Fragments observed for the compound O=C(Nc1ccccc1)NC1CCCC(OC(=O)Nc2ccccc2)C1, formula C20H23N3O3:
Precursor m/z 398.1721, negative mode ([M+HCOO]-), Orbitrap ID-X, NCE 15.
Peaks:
mz  RA  annotation
140.0710  0.14
233.1285  1.00  C13H17N2O2-
352.1657  0.07  C20H22N3O3-
